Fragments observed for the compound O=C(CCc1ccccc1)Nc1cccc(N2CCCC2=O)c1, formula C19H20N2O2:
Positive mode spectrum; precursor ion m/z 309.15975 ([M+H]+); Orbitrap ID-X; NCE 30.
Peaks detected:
86.09612:3 105.06954:5[C8H9+] 177.10209:100[C10H13N2O+] 184.07549:30[C12H10NO+] 291.14959:20[C19H19N2O+] 309.16009:32[C19H21N2O2+]
